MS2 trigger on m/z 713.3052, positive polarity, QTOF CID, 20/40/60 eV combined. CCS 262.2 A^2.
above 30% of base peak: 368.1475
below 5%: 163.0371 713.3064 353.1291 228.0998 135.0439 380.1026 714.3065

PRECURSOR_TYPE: [2M+Na]+. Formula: C19H23NO5. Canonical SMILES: O=C(O)C1CCC(C(=O)N(Cc2ccc3c(c2)OCO3)CC2CC2)C1. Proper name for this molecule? rac-(1R,3S)-3-{[(1,3-dioxaindan-5-yl)methyl](cyclopropylmethyl)carbamoyl}cyclopentane-1-carboxylic acid.
